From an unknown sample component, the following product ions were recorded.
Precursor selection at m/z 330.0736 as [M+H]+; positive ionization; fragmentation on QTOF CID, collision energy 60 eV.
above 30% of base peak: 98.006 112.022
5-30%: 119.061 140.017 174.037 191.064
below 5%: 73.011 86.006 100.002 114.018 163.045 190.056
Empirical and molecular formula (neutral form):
C16H15N3OS2
Key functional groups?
amide; benzene ring; thiazole
Structure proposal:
Cc1csc(-c2ccc(NC(=O)CCc3nccs3)cc2)n1
